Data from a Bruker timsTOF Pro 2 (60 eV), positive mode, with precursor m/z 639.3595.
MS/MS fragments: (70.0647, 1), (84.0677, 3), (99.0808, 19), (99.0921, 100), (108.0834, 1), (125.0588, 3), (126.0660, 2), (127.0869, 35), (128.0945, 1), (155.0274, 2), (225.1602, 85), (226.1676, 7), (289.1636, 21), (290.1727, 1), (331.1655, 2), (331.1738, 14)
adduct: [2M+Na]+
formula: C15H24N4O3
fragments: 289.1636 C13H22N4NaO2+; 225.1602 C12H21N2O2+; 127.0869 C6H11N2O+; 99.0921 C5H11N2+; 99.0808 C6H11O+
smiles: Cc1nc(CN2CCN(C(=O)C3CCCOC3C)CC2)no1
name: 1-[(5-methyl-1,2,4-oxadiazol-3-yl)methyl]-4-(2-methyloxane-3-carbonyl)piperazine
